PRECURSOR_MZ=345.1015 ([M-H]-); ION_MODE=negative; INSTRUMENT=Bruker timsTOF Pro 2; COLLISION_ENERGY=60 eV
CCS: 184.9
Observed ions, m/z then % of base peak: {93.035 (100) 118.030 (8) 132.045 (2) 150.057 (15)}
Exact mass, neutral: 346.1084. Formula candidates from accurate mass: C18H19ClN2O3 (+1.0 ppm), C14H20FN2O5P (-1.8 ppm), C12H23FO8S (-2.9 ppm), C14H17F3N4OS (+3.6 ppm); 87 CHNOPSFCl formulas within 10 ppm. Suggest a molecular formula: C18H19ClN2O3. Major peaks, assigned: 150.057 C8H8NO2-, 118.030 C7H4NO-, 93.035 C6H5O-. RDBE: 10. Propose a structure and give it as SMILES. CNC(=O)c1ccc(OCC(=O)NC(C)c2ccccc2Cl)cc1.
